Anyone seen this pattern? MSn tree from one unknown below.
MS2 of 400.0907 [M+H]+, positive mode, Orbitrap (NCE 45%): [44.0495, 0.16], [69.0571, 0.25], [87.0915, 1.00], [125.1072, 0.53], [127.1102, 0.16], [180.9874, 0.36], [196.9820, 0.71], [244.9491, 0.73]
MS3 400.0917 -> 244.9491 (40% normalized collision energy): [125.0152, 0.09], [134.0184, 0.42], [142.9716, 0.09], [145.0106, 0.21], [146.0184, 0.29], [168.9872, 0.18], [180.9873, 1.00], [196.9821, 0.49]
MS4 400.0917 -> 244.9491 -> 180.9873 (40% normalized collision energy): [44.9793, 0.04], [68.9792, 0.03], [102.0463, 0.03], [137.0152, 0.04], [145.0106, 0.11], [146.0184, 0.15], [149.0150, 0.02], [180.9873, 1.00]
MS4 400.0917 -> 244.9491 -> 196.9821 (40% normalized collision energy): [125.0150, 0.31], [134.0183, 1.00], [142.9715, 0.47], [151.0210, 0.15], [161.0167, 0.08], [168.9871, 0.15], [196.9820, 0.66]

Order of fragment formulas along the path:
C17H23ClN3O2S2+ -(C8H17N3)-> C9H6ClO2S2+ -(O2S)-> C9H6ClS+
C17H23ClN3O2S2+ -(C8H17N3)-> C9H6ClO2S2+ -(OS)-> C9H6ClOS+
{"formula": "C17H22ClN3O2S2", "smiles": "Cc1sc2ccc(Cl)cc2c1S(=O)(=O)N1CCC(N2CCNCC2)C1"}
